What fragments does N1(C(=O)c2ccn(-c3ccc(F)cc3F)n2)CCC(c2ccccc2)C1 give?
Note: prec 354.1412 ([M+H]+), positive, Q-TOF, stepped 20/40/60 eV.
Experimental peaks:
* 125.0207;2
* 132.0253;4
* 152.0315;17
* 159.0362;9
* 178.0347;6 C9H4F2N2+
* 179.0421;5 C9H5F2N2+
* 207.0378;100 C10H5F2N2O+
* 354.1420;60 C20H18F2N3O+
Collision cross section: 185.7
